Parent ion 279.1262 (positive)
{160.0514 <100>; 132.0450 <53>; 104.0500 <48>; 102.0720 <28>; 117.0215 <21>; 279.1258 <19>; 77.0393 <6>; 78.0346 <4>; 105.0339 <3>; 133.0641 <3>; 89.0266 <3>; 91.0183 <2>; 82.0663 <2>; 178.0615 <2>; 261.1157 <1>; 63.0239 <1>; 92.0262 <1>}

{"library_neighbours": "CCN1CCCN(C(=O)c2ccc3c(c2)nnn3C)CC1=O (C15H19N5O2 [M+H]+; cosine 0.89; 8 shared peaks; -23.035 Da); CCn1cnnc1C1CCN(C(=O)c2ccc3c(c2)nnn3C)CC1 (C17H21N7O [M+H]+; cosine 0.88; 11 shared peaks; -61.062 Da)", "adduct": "[M+H]+", "neutral_mass": "278.1179", "candidate_formulas": "C14H19N2O2P (+1.8 ppm), C13H15FN4O2 (+3.7 ppm), C13H23FOS2 (+5.4 ppm), C16H14N4O (+7.8 ppm), C8H15F5N4O (+8.3 ppm); 21 CHNOPSFCl formulas within 10 ppm", "formula": "C13H15FN4O2", "fragments": "132.0450 C5H7FNO2+; 102.0720 C5H9FN+", "smiles": "Cn1nnc2cc(C(=O)N3CC(F)CC3CO)ccc21", "name": "[(2S,4S)-4-fluoro-1-(1-methyl-1H-1,2,3-benzotriazole-5-carbonyl)pyrrolidin-2-yl]methanol", "instrument": "Bruker timsTOF Pro 2", "collision_energy": "stepped 20/40/60 eV", "ccs": "164.3"}
